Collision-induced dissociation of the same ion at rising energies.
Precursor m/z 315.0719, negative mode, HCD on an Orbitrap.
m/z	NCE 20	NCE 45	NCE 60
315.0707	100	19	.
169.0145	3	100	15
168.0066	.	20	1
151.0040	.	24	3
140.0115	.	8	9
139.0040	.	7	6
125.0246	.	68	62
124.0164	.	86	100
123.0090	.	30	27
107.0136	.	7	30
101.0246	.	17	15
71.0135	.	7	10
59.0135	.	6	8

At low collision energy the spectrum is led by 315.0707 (C13H15O9-); at high energy, 124.0164 (C6H4O3-) takes over.
Adduct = [M-H]-
Fragments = 169.0145 C7H5O5-, 168.0066 C7H4O5-, 151.0040 C7H3O4-, 125.0246 C6H5O3-, 124.0164 C6H4O3-, 123.0090 C6H3O3-, 107.0136 C6H3O2-, 101.0246 C4H5O3-
Formula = C13H16O9
Class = Benzene and substituted derivatives / Benzoic acids and derivatives
Smiles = O=C(OC1COC(CO)C(O)C1O)c1cc(O)c(O)c(O)c1
Name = Ginnalin C
Main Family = Sapindaceae
